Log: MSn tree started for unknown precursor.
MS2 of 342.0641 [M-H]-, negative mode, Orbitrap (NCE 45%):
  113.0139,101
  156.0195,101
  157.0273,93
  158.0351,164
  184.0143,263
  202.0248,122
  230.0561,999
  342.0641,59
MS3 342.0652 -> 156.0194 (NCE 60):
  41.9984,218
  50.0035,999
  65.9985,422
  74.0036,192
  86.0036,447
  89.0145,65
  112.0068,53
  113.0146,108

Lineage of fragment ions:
C17H13ClN3O3- -(C9H11ClO2)-> C8H2N3O-
1. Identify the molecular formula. C17H14ClN3O3
2. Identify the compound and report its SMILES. CCOC(=O)c1cnn2ccc(NC(=O)c3ccccc3Cl)cc12
